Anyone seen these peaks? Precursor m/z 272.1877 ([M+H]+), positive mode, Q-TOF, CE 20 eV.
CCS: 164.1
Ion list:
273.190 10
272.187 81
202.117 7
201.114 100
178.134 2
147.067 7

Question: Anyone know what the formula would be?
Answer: C15H21N5
Question: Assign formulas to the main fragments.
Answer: 201.114 C11H13N4+, 147.067 C7H7N4+
Question: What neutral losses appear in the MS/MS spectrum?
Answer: C4H9N (pyrrolidine) to 201.114
Question: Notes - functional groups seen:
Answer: tertiary amine, piperidine, pyrrolidine, imidazole
Question: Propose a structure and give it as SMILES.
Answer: c1cn2nc(N3CCCC(N4CCCC4)C3)ccc2n1
